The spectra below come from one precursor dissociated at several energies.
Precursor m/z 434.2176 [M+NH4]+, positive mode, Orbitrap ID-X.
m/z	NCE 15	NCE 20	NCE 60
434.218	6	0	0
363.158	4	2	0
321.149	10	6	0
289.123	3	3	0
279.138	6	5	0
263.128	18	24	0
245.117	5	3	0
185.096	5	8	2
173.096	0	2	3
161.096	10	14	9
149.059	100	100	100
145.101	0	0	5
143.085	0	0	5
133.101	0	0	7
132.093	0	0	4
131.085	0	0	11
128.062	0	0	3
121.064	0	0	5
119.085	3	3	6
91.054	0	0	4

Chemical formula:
C23H28O7
Structure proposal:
CCc1ccc(C2OC(CO)C(O)C(O)C2O)cc1Cc1ccc2c(c1)OCCO2
What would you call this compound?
Licogliflozin
